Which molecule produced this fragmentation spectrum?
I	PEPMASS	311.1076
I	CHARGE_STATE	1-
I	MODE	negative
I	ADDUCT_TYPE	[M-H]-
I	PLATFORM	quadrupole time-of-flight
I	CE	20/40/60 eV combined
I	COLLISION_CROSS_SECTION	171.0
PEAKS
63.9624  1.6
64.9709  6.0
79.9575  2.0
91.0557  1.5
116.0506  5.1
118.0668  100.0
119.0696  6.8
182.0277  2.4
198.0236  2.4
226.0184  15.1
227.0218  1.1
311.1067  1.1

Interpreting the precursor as [M-H]- gives M = 311.1076 + 1.0073, i.e. 312.1149 Da.
Tolerance 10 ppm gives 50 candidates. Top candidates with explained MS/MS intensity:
C12H14F2N6O2 +0.8 ppm, 93%
C13H18FN4O2P -0.8 ppm, 93%
C14H20N2O4S +1.6 ppm, 99%
C15H13FN6O +4.5 ppm, 93%
C8H21N6O3PS +4.9 ppm, 96%
Scoring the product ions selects C14H20N2O4S (mass error +1.6 ppm, RDBE 6).
Sub-formulas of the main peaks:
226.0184 C9H8NO4S-, loss of C5H11N
118.0668 C8H8N-, loss of C6H11NO4S
116.0506 C8H6N-, loss of C6H13NO4S
64.9709 HO2S-, loss of C14H18N2O2
With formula C14H20N2O4S, the structure that explains the spectrum is CC1CCCN1S(=O)(=O)NC(Cc1ccccc1)C(=O)O.
